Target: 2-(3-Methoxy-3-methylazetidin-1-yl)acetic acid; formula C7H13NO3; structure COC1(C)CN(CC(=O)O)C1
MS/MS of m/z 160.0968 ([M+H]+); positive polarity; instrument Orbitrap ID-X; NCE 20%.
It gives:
ABUNDANT, >30% at m/z 100.0754,114.0912,128.0705,160.0968.
LESS ABUNDANT, 5-30% at m/z 44.0493,60.0441,70.0648,80.0244,82.0648,88.0390,125.0104.
LOW ABUNDANCE, <5% at m/z 42.0337.
